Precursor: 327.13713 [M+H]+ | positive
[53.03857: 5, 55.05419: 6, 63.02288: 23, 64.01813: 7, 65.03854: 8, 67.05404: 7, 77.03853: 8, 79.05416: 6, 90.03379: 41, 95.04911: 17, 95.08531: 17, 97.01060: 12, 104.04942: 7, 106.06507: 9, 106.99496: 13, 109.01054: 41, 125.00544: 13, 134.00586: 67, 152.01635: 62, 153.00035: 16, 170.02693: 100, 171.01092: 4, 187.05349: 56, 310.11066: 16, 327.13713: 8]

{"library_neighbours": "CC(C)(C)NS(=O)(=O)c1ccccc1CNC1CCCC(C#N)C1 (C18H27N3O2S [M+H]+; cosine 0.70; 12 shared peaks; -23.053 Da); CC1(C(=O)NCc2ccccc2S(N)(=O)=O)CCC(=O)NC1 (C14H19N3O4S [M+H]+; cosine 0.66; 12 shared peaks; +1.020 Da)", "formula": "C15H22N2O4S", "fragments": "310.11066 C15H20NO4S+; 187.05349 C7H11N2O2S+; 170.02693 C7H8NO2S+; 153.00035 C7H5O2S+; 152.01635 C7H6NOS+; 109.01054 C6H5S+; 95.08531 C7H11+; 95.04911 C6H7O+", "neutral_losses": "H3N (ammonia) to 310.11066", "groups": "amide; alcohol; sulfonamide; benzene ring", "smiles": "NS(=O)(=O)c1ccccc1CNC(=O)C(O)C1CCCCC1", "instrument": "Orbitrap ID-X, MSn scans merged into one pseudo-MS2", "collision_energy": "NCE 20/30/40/60 merged"}
